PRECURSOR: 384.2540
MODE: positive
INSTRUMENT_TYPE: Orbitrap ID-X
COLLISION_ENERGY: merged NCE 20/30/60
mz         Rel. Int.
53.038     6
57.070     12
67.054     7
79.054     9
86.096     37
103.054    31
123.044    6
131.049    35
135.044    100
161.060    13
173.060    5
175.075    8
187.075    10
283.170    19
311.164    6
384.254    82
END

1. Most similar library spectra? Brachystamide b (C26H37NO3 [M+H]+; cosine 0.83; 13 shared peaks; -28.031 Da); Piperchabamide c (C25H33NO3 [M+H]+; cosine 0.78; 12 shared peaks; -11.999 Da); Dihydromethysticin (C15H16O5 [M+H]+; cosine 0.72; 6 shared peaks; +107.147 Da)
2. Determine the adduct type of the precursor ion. [M+H]+
3. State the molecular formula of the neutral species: C24H33NO3
4. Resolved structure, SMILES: CC(C)CNC(=O)C=CC=CCCCCCCC=Cc1ccc2c(c1)OCO2
5. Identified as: guineensine
6. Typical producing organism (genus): Piper
